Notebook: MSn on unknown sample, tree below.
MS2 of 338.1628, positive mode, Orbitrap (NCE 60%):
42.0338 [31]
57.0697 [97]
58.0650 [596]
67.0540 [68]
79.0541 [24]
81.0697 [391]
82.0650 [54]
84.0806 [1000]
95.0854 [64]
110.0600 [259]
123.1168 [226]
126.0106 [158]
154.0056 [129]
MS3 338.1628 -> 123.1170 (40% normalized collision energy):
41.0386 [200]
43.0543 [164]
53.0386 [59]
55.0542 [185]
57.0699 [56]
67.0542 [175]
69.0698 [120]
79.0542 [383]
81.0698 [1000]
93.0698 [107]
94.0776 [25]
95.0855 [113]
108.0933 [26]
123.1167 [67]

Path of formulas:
C17H25ClN3O2+ -(C8H10ClN3O2)-> C9H15+
ADDUCT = [M+H]+
FORMULA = C17H24ClN3O2
CLASS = Organic acids and derivatives > Carboxylic acids and derivatives > Amino acids, peptides, and analogues
SMILES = CC1(C)CC(NC(=O)C(=O)Nc2ccc(Cl)cc2)CC(C)(C)N1
